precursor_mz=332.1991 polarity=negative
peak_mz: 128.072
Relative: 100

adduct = [M-H]-
neutral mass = 333.2052
formula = C18H27N3O3
fragments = 128.072 C6H10NO2-
smiles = C1CC(C(=O)O)CN(C(=O)NC(Cc2ccccc2)CN(C)C)C1
instrument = Bruker timsTOF Pro 2
collision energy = 40 eV
ccs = 183.0
